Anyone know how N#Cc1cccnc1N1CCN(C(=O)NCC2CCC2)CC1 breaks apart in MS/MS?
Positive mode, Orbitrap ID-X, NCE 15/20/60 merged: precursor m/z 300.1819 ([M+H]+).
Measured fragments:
peaks = [(215.0932, 5), (189.1136, 100), (173.0822, 2), (172.0869, 2), (146.0711, 67), (119.0601, 7), (105.0444, 6), (96.0441, 2), (78.0335, 2), (44.0494, 3)]
